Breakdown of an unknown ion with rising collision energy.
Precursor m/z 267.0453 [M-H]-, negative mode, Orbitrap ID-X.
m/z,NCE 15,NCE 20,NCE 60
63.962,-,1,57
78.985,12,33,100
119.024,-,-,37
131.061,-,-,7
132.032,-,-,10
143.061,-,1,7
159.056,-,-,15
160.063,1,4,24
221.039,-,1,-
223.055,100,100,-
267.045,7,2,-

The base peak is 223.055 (C10H11N2O2S-) when the collision energy is low and 78.985 (CH3O2S-) when it is high.
{"fragments": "223.055 C10H11N2O2S-, 160.063 C9H8N2O-, 159.056 C9H7N2O-, 78.985 CH3O2S-, 63.962 O2S-", "formula": "C11H12N2O4S", "smiles": "c1nc(S(C)(=O)=O)ncc1C#CCCCC(=O)O"}
